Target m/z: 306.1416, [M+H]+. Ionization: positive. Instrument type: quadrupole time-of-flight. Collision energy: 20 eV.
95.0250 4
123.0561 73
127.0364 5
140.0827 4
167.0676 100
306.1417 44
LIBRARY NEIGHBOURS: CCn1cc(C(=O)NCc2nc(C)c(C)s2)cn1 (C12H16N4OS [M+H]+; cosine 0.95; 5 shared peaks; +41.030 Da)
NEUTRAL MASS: 305.1340
CANDIDATE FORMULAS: C16H17F2N3O (+1.2 ppm), C11H15N9O2 (-1.8 ppm), C16H20FN3S (-6.1 ppm); 26 CHNOPSFCl formulas within 10 ppm
FORMULA: C16H17F2N3O
PRECURSOR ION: C16H18F2N3O+
SMILES: CCn1cc(C(=O)NC(c2cc(F)ccc2F)C2CC2)cn1
NAME: N-[cyclopropyl(2,5-difluorophenyl)methyl]-1-ethyl-1H-pyrazole-4-carboxamide
